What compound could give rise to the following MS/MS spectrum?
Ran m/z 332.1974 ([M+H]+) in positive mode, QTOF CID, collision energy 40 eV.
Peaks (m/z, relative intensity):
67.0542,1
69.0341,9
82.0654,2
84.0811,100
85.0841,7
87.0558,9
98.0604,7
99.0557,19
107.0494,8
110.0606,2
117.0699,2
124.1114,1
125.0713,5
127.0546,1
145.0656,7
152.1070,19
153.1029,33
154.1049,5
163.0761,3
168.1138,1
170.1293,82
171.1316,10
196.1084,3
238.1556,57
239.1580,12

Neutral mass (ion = [M+H]+): 332.1974 - 1.0073 = 331.1901 Da.
Filtering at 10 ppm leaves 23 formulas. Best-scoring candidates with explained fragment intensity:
C18H25N3O3 +1.6 ppm, 92%
C12H26N7O2P +4.7 ppm, 93%
C16H24F3N3O +9.0 ppm, 93%
C13H23F2N7O -9.3 ppm, 93%
Spectrum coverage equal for C18H25N3O3 and C12H26N7O2P. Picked C18H25N3O3, +1.6 ppm, RDBE 8.
Formulas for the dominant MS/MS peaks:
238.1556 C12H20N3O2+, loss of C6H6O
170.1293 C8H16N3O+, loss of C10H10O2
153.1029 C8H13N2O+, loss of C10H13NO2
152.1070 C9H14NO+, loss of C9H12N2O2
84.0811 C5H10N+, loss of C13H16N2O3; tetrahydropyridinium (piperidine type)
Interpreted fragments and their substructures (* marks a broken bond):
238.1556 *CCCC(=O)N1CCCC(N2CCNC2=O)C1
170.1293 *N1CCCC(N2CCNC2=O)C1
153.1029 *CCCC(C*)N1CCNC1=O
152.1070 *CCCC(=O)N1CCCC(*)C1
Correct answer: O=C(CCCOc1ccccc1)N1CCCC(N2CCNC2=O)C1 with formula C18H25N3O3
